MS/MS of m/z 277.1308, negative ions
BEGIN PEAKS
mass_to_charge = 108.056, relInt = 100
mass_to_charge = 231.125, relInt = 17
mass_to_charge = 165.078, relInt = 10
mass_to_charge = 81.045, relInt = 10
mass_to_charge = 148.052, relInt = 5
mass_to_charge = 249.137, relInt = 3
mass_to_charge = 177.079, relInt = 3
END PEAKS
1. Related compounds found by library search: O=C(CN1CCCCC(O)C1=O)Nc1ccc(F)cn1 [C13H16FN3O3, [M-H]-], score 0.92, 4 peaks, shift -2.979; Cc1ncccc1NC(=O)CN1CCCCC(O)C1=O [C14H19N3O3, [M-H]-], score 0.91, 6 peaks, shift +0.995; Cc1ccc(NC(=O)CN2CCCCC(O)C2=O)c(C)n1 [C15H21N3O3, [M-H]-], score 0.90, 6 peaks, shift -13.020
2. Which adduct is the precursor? [M-H]-
3. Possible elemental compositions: C13H18N4O3 (+0.7 ppm), C13H26O2S2 (+2.4 ppm), C10H19FN4O4 (-3.4 ppm); 13 CHNOPSFCl formulas within 10 ppm
4. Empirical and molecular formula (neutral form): C13H18N4O3
5. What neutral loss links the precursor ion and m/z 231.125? CH2O2
6. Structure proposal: Cc1ncc(NC(=O)CN2CCCCC(O)C2=O)cn1
7. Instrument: Bruker timsTOF Pro 2
8. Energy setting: 40 eV
9. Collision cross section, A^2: 187.8
